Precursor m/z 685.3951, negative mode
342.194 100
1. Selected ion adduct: [2M-H]-
2. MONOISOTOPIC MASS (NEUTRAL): 343.2008
3. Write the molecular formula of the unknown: C18H25N5O2
4. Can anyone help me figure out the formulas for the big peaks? 342.194 C18H24N5O2-
5. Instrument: Bruker timsTOF Pro 2
6. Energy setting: 40 eV
7. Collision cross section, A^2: 261.8
